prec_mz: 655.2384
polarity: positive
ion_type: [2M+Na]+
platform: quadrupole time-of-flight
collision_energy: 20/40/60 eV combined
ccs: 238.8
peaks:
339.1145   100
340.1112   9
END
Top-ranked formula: C17H20N2O2S. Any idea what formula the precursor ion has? C34H40N4NaO4S2+.
